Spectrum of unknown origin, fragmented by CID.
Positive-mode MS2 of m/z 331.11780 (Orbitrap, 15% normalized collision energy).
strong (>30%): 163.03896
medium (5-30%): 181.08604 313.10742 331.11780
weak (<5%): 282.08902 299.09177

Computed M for [M+H-H2O]+: 331.11780 + 17.0033 = 348.1211
The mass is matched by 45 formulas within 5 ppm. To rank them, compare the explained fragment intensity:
C18H20O7 +0.5 ppm, 100%
C16H22F2O4S +1.2 ppm, 100%
C11H20N6O5S -1.4 ppm, 100%
C9H22F2N6O2S2 -0.8 ppm, 97%
Fragment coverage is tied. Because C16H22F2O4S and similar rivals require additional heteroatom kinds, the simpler C18H20O7 is chosen (+0.5 ppm; RDBE 9).
Fragment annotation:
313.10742 C18H17O5+, loss of water (H2O)
299.09177 C17H15O5+, loss of methanol (CH4O)
282.08902 C17H14O4+, loss of CH5O2
181.08604 C10H13O3+, loss of C8H6O3
163.03896 C9H7O3+, loss of C9H12O3
Observed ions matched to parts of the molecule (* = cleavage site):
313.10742 *Cc1cc2c(cc1C(*)c1cc(OC)c(OC)c(OC)c1)OCO2
181.08604 *C(*)c1cc(OC)c(OC)c(OC)c1
Confirmed: COc1cc(C(O)c2cc3c(cc2CO)OCO3)cc(OC)c1OC (C18H20O7).
